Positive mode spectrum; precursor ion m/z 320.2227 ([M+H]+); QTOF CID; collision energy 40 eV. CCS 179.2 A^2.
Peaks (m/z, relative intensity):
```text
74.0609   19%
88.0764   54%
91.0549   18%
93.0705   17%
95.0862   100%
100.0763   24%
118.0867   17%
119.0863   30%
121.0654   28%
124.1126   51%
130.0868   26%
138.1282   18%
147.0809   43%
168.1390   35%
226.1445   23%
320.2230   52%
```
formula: C19H29NO3
name: 1-(2-methylphenoxy)-3-{1-oxa-4-azaspiro[5.5]undecan-4-yl}propan-2-ol
smiles: Cc1ccccc1OCC(O)CN1CCOC2(CCCCC2)C1
